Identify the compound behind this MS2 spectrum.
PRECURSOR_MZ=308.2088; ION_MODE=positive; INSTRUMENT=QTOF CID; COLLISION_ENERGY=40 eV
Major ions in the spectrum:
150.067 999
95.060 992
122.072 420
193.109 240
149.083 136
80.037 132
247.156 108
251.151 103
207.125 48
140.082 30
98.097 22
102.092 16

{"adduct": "[M+H]+", "formula": "C15H25N5O2", "smiles": "c1nc(C(=O)N2CC(C)N(CCO)C(C)C2)cnc1N(C)C", "name": "2-[(2R,6S)-4-[5-(dimethylamino)pyrazine-2-carbonyl]-2,6-dimethylpiperazin-1-yl]ethan-1-ol"}
